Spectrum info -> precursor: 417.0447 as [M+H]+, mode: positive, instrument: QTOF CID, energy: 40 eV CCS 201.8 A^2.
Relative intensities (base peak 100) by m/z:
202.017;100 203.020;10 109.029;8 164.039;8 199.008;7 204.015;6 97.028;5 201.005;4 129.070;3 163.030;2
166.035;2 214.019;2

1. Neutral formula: C17H18Cl2N2O4S
2. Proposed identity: 4-(5,7-dichloro-1-methyl-1,2,3,4-tetrahydroisoquinoline-2-carbonyl)-N,5-dimethylfuran-2-sulfonamide
3. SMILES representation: CNS(=O)(=O)c1cc(C(=O)N2CCc3c(Cl)cc(Cl)cc3C2C)c(C)o1
